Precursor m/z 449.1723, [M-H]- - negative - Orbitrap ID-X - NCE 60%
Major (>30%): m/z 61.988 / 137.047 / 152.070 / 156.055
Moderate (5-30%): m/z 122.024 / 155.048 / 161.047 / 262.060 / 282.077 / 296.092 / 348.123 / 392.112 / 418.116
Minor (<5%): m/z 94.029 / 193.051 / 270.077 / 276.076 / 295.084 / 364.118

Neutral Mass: 450.1804
Formula: C26H22N6O2
Smiles: COc1cc(OC)cc(-n2c(N)c(-c3nc4ccccc4n3C)c3nc4ccccc4nc32)c1
Name: 1-(3,5-dimethoxyphenyl)-3-(1-methyl-1H-benzimidazol-2-yl)-1H-pyrrolo[2,3-b]quinoxalin-2-amine
